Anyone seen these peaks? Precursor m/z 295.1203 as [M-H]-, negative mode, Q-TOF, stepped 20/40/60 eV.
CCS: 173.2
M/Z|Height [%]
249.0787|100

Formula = C16H16N4O2
Fragments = 249.0787 C14H9N4O-
Groups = carbamate; benzene ring; imidazole; pyrimidine
Smiles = CCOC(=O)Nc1c(-c2ccc(C)cc2)nc2ncccn12
